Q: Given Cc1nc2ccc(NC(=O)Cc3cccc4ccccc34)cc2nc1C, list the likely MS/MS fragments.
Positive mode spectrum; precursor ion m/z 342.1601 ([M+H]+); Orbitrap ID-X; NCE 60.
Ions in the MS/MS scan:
174.1026/100 C10H12N3+ | 141.0698/26 C11H9+ | 200.0818/15 C11H10N3O+ | 133.0759/8 | 175.0866/6
